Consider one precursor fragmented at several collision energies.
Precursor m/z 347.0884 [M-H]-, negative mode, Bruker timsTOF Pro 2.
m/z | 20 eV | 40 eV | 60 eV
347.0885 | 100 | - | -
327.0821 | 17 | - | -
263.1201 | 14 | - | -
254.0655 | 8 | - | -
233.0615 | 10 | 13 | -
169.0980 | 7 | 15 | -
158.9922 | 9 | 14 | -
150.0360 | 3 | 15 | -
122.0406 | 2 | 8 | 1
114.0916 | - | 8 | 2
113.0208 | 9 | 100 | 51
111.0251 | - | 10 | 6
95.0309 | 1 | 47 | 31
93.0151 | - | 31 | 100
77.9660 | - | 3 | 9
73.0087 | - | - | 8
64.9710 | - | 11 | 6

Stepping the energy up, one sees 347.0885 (C14H17F2N2O4S-) lose its lead to 93.0151 (C6H2F-).
1. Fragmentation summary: 327.0821 C14H16FN2O4S-; 169.0980 C8H13N2O2-; 158.9922 C6H4FO2S-; 113.0208 C6H3F2-; 93.0151 C6H2F-; 64.9710 HO2S-
2. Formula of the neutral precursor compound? C14H18F2N2O4S
3. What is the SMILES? O=C(CNS(=O)(=O)c1c(F)cccc1F)NCC1(O)CCCC1
